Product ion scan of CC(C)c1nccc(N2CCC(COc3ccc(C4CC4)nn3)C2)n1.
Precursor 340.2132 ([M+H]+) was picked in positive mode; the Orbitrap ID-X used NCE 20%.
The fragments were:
above 30% of base peak at m/z 340.213.
5-30% at m/z 204.149.
below 5% at m/z 110.059 231.124.
